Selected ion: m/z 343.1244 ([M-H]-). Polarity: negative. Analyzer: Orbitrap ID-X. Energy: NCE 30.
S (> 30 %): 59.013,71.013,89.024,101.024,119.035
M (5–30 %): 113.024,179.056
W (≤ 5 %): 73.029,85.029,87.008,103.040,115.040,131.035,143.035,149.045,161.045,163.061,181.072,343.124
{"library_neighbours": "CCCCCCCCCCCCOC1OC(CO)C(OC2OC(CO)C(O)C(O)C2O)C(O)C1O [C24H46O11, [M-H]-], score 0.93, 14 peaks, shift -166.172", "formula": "C12H24O11", "diagnostic_ions": "113.024 = hexuronic-acid or hexose ring fragment, 59.013 = acetate or sugar cross-ring ion", "np_class": "Carbohydrates / Saccharides", "smiles": "OCC(O)C(O)C(OC1OC(CO)C(O)C(O)C1O)C(O)CO", "reported_from": "Helianthus annuus"}
